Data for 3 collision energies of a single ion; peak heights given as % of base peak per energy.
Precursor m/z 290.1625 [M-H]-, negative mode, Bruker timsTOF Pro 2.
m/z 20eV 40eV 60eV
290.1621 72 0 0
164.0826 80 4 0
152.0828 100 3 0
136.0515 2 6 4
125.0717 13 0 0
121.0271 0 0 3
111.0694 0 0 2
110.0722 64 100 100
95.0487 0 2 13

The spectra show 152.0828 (C7H10N3O-) as the strongest signal at low energy, with 110.0722 (C5H8N3-) taking its place at high energy.
{"fragments": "164.0826 C8H10N3O-; 152.0828 C7H10N3O-; 125.0717 C6H9N2O-; 110.0722 C5H8N3-", "formula": "C14H21N5O2", "smiles": "c1(NC(=O)CCCc2nc(CCC)no2)cc(CC)n[nH]1"}
